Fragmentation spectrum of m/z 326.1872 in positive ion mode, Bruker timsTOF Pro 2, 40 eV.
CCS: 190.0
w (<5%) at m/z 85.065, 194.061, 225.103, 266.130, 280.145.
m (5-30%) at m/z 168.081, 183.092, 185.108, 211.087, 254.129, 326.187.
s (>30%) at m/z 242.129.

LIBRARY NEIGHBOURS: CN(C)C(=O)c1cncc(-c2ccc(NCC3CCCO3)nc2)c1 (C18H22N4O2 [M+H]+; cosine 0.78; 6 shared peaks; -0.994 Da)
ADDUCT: [M+H]+
NEUTRAL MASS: 325.1790
FORMULA: C19H23N3O2
FRAGMENTS: 254.129 C15H16N3O+; 242.129 C14H16N3O+; 211.087 C13H11N2O+
RDBE: 10
SMILES: CNC(=O)c1ccc(-c2ccc(NCC3CCCO3)nc2)cc1C
